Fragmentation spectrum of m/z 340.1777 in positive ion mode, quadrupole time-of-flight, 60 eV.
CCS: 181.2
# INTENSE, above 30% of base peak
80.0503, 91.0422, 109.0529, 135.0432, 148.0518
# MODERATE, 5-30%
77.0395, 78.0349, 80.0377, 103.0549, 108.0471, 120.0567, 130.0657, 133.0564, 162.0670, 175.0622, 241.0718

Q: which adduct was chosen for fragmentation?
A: [M+H]+
Q: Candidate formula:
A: C18H21N5O2
Q: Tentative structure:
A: Cc1noc2ncnc(N(Cc3ccnc(OC(C)C)c3)C3CC3)c12
